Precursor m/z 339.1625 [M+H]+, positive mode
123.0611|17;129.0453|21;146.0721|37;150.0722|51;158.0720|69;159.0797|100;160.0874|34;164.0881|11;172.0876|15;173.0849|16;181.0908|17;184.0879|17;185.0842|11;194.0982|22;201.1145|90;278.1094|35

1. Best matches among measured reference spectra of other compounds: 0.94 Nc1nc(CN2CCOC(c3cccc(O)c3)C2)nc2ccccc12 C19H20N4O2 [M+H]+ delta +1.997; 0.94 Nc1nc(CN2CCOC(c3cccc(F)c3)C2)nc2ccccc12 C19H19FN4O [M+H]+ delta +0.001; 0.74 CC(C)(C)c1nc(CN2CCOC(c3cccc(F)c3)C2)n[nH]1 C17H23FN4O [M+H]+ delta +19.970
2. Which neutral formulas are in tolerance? C17H24FN2O2P (-2.1 ppm), C19H19FN4O (+2.8 ppm), C15H27FO5S (-3.3 ppm), C13H21F3N4O3 (-4.0 ppm), C18H23FO5 (+6.7 ppm); 47 CHNOPSFCl formulas within 10 ppm
3. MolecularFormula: C19H19FN4O
4. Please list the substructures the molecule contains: tertiary amine; benzene ring; morpholine; pyrimidine; aryl fluoride
5. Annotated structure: Nc1nc(CN2CCOC(c3ccc(F)cc3)C2)nc2ccccc12
6. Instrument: Bruker timsTOF Pro 2
7. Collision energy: 40 eV
8. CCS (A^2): 181.8
